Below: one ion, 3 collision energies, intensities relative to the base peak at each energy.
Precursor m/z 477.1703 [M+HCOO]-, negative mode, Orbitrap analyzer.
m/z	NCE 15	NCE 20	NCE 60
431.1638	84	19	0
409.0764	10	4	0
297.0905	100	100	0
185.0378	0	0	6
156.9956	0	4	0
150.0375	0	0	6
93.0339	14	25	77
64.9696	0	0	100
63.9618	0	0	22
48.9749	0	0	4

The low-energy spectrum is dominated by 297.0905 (C13H17N2O4S-), the high-energy spectrum by 64.9696 (HO2S-).
- Top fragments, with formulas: 431.1638 C22H27N2O5S-; 297.0905 C13H17N2O4S-; 93.0339 C6H5O-; 64.9696 HO2S-; 63.9618 O2S-
- Formula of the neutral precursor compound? C22H28N2O5S
- Enter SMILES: COc1ccc(CCS(=O)(=O)NCC2CCN(C(=O)Oc3ccccc3)CC2)cc1
